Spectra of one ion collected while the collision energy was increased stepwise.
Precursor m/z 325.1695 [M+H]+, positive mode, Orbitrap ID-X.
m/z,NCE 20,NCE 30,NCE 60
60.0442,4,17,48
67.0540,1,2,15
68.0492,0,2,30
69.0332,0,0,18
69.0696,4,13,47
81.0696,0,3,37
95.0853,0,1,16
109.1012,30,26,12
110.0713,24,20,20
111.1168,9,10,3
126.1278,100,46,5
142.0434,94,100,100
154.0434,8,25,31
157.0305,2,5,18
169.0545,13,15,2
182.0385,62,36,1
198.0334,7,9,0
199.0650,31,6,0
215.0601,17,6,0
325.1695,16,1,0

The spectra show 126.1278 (C8H16N+) as the strongest signal at low energy, with 142.0434 (C5H8N3S+) taking its place at high energy.
FORMULA: C15H24N4O2S
SMILES: CC1CCCC(NC(=O)C[S+]([O-])c2n[nH]c(C3CC3)n2)C1C
